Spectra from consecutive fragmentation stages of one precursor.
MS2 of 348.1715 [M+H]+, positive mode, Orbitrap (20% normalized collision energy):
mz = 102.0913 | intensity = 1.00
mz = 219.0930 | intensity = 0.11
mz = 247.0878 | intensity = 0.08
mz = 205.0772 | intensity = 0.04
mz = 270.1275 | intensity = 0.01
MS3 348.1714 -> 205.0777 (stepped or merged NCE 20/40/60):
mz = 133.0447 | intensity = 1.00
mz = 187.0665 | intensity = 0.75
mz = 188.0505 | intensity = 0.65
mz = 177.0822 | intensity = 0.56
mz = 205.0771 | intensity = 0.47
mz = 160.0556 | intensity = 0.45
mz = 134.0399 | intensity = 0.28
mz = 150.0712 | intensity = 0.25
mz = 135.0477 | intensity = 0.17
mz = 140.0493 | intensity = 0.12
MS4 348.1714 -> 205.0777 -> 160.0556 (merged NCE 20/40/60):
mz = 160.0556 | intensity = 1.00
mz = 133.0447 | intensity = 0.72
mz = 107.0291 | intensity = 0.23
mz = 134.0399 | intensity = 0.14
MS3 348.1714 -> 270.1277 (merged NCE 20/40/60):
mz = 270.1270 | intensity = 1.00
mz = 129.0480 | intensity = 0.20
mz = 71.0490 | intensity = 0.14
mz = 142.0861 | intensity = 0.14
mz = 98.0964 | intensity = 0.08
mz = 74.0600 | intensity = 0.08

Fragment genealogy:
C18H23FN3O3+ -(C7H13NO2)-> C11H10FN2O+ -(CH3NO)-> C10H7FN+
FORMULA: C18H22FN3O3
SMILES: CC(=O)NC(Cc1c[nH]c2cc(F)ccc12)C(=O)N1CCC(CO)C1
